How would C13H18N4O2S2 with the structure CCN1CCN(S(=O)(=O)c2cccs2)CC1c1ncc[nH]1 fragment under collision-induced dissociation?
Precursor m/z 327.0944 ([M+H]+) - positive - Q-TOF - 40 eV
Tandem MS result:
69.045 155 C3H5N2+
83.060 96 C4H7N2+
96.069 68 C5H8N2+
97.076 53 C5H9N2+
111.092 1000 C6H11N2+
259.057 41 C10H15N2O2S2+
